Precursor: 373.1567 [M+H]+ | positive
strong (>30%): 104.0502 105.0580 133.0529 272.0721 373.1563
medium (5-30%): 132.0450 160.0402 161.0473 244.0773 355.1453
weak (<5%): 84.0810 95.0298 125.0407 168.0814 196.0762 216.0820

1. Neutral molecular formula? C20H21FN2O4
2. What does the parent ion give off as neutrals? H2O (water) to 355.1453
3. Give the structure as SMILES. O=C(COc1ccccc1F)Nc1cccc(C(=O)N2CCC(O)CC2)c1
4. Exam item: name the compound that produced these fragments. 2-(2-fluorophenoxy)-N-[3-(4-hydroxypiperidine-1-carbonyl)phenyl]acetamide
5. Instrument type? Bruker timsTOF Pro 2
6. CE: 20/40/60 eV combined
7. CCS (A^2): 194.8
